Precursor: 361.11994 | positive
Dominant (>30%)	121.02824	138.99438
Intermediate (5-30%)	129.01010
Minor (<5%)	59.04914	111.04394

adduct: [M+H]+
neutral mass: 360.1128
formula: C20H21ClO4
precursor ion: C20H22ClO4+
rdbe: 10
class: Benzenoids > Benzene and substituted derivatives > Benzophenones
smiles: c1cc(OC(C)(C)C(=O)OC(C)C)ccc1C(=O)c1ccc(Cl)cc1
name: fenofibrate
instrument: Orbitrap ID-X
collision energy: 60% (normalized)
